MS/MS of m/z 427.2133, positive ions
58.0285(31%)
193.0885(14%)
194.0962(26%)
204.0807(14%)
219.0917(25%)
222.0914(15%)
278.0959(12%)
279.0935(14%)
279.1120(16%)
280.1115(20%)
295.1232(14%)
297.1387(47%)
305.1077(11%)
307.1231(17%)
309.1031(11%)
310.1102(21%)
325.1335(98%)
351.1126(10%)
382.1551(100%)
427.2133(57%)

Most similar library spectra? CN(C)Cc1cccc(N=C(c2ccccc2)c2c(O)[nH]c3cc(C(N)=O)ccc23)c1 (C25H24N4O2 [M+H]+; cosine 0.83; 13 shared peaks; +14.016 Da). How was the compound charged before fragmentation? [M+H]+. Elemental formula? C26H26N4O2. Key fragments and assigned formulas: 382.1551 C24H20N3O2+; 325.1335 C22H17N2O+; 310.1102 C21H14N2O+; 307.1231 C22H15N2+; 297.1387 C21H17N2+; 219.0917 C15H11N2+; 194.0962 C14H12N+; 58.0285 C2H4NO+. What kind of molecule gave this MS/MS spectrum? Indoles and derivatives / Indolecarboxylic acids and derivatives. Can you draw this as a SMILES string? CNC(=O)c1ccc2c(C(=Nc3cccc(CN(C)C)c3)c3ccccc3)c(O)[nH]c2c1. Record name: MEK inhibitor. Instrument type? Orbitrap ID-X, MSn scans merged into one pseudo-MS2. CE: stepped or merged NCE 20/30/40/60.
